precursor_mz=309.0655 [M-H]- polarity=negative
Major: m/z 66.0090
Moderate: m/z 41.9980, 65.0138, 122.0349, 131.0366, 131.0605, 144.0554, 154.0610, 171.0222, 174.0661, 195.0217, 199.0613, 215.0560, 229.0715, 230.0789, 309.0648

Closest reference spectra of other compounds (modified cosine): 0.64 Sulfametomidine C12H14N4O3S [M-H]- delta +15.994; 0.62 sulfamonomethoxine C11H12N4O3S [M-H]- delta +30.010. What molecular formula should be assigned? C12H14N4O4S. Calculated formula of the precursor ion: C12H13N4O4S-. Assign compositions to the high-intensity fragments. 171.0222 C6H7N2O2S-, 154.0610 C6H8N3O2-, 122.0349 C5H4N3O-. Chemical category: Benzene and substituted derivatives / Benzenesulfonamides. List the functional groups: methoxy, aniline nitrogen, sulfonamide, benzene ring, pyrimidine. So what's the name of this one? sulfadimethoxine. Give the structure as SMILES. COc1cc(NS(=O)(=O)c2ccc(N)cc2)nc(OC)n1. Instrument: Orbitrap ID-X. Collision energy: NCE 45.
